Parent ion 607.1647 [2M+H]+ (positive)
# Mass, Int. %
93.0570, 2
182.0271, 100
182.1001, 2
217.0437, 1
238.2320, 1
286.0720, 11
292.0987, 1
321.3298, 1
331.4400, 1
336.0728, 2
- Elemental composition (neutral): C13H13N5O2S
- Assign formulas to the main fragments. 182.0271 C8H8NO2S+
- Annotation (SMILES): Cn1cc(C#N)c(NC(=O)c2csc(C3CCCO3)n2)n1
- Which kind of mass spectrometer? Bruker timsTOF Pro 2
- CE: 60 eV
- CCS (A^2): 240.5
